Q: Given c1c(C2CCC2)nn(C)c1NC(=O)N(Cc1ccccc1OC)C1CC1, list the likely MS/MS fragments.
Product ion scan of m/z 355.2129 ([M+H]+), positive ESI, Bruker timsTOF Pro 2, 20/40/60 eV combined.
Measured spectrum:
[
91.055 <14> = C7H7+
121.066 <25> = C8H9O+
150.068 <75> = C7H8N3O+
178.102 <100>
355.214 <29> = C20H27N4O2+
]
CCS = 192.4
